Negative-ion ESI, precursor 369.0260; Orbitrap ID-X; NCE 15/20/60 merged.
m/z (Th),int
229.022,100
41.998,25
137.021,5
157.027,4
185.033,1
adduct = [M-H]-
formula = C16H10ClF3N2O3
class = Trifluoromethylbenzenes
smiles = O=c1oc(-c2ccc(C(F)(F)F)cc2)nn1Cc1cc(Cl)ccc1O
